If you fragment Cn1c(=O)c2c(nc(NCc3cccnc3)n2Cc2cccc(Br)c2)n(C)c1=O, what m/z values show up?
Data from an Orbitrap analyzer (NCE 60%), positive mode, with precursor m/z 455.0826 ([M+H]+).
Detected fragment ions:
(285.109,0.04) <C13H13N6O2+>
(194.067,0.26) <C7H8N5O2+>
(168.964,0.23) <C7H6Br+>
(152.045,0.07)
(109.051,0.04)
(93.057,1.00) <C6H7N+>
(92.049,0.12) <C6H6N+>
